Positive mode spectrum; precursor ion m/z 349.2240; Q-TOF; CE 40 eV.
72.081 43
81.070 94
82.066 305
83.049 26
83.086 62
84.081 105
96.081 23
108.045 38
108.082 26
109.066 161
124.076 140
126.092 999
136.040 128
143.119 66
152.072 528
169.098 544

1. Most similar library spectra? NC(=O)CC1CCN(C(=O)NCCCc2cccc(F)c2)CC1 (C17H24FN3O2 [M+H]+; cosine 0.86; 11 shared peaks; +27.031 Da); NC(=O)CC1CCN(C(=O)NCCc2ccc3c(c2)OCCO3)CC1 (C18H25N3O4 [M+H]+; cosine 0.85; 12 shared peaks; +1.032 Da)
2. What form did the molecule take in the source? [M+H]+
3. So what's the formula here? C18H28N4O3
4. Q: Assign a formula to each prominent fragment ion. 169.098 C8H13N2O2+; 152.072 C8H10NO2+; 126.092 C7H12NO+
5. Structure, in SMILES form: C1CCN(C(CNC(=O)N2CCC(CC(N)=O)CC2)c2ccco2)C1
